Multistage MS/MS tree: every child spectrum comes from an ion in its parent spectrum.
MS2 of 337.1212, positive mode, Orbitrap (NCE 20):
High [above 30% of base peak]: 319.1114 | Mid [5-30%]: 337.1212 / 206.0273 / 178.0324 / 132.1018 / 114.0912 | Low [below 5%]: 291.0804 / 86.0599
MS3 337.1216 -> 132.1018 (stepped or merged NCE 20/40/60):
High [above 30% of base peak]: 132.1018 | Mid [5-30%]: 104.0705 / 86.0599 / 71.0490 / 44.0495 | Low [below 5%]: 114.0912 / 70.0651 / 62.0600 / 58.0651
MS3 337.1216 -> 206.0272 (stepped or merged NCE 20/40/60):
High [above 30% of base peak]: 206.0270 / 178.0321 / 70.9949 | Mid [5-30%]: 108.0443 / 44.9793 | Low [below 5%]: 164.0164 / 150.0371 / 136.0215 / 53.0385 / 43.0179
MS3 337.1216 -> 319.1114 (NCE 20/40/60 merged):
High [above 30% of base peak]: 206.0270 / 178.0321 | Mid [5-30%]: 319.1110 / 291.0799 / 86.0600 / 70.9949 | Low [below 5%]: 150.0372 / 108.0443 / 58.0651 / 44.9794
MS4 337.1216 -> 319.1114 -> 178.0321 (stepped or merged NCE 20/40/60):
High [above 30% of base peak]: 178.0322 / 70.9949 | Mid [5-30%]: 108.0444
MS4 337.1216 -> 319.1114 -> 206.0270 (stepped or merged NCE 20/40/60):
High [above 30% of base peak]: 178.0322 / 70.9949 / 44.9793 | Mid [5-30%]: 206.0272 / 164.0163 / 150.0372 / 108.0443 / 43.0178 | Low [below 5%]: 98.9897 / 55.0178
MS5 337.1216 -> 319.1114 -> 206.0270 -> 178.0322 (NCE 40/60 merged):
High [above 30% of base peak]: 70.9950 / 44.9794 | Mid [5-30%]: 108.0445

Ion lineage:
C16H21N2O4S+ -(C10H7NO2S)-> C6H14NO2+
C16H21N2O4S+ -(C6H13NO2)-> C10H8NO2S+
C16H21N2O4S+ -(H2O)-> C16H19N2O3S+ -(C7H11NO2)-> C9H8NOS+
C16H21N2O4S+ -(H2O)-> C16H19N2O3S+ -(C6H11NO)-> C10H8NO2S+ -(CO)-> C9H8NOS+
{"adduct": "[M+H]+", "formula": "C16H20N2O4S", "smiles": "Cc1ccc(-c2nc(CC(=O)N3CCOCC3CCO)cs2)o1"}
